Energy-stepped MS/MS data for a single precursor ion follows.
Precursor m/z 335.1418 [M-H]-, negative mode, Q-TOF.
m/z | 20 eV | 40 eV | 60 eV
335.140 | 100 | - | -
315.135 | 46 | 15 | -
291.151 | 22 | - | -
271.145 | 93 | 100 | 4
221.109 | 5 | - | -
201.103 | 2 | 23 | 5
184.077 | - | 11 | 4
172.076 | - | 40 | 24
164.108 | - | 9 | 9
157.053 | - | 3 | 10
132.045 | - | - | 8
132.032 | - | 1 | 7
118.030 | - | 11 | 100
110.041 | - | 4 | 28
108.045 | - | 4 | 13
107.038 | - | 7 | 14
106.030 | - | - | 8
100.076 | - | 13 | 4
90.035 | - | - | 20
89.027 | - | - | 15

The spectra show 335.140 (C17H20FN2O4-) as the strongest signal at low energy, with 118.030 (C7H4NO-) taking its place at high energy.
1. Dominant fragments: 315.135 C17H19N2O4-, 291.151 C16H20FN2O2-, 271.145 C16H19N2O2-, 201.103 C12H13N2O-, 184.077 C12H10NO-, 172.076 C11H10NO-, 118.030 C7H4NO-, 110.041 C6H5FN-
2. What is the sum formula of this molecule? C17H21FN2O4
3. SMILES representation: CC(C)C(=O)N1CCC(C(=O)Nc2ccc(C(=O)O)cc2F)CC1
